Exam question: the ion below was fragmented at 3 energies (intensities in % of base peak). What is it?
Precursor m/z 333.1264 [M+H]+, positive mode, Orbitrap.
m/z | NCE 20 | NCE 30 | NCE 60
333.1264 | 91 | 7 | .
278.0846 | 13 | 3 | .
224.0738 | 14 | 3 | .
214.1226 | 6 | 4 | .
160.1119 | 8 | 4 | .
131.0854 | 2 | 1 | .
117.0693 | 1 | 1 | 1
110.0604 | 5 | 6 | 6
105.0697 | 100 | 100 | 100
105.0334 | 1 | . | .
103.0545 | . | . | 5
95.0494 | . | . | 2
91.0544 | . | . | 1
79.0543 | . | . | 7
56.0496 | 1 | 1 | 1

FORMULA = C17H20N2O3S
SMILES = Cc1cc(OC2CN(S(=O)(=O)CCc3ccccc3)C2)ccn1
